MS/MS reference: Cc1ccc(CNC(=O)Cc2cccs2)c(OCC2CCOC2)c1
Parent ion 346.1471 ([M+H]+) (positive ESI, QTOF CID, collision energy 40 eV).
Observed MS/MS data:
high [over 30%]: [135.081, 161.097, 172.089, 187.112]
mid [5 to 30%]: [83.049, 105.070, 133.102, 159.080]
